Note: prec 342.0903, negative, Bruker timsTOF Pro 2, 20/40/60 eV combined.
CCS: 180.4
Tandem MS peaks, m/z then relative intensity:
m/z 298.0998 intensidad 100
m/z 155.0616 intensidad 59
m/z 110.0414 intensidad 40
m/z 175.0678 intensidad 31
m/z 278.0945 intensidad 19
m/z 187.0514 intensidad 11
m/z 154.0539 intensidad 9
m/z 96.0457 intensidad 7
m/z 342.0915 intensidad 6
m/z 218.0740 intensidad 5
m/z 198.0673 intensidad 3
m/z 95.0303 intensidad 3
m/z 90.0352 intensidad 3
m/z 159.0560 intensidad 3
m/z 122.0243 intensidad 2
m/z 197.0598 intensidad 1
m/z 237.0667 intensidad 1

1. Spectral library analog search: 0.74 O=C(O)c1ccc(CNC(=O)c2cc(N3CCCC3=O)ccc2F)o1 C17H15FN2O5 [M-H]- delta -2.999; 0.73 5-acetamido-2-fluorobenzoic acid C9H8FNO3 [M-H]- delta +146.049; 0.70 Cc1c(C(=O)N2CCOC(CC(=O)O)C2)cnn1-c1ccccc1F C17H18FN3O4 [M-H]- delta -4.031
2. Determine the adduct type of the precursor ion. [M-H]-
3. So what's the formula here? C17H14FN3O4
4. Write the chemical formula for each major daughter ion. 298.0998 C16H13FN3O2-, 218.0740 C11H9FN3O-, 187.0514 C10H7N2O2-, 175.0678 C10H8FN2-, 155.0616 C10H7N2-, 96.0457 C5H6NO-
5. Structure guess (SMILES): Cc1c(C(=O)NCc2ccc(C(=O)O)o2)cnn1-c1ccccc1F
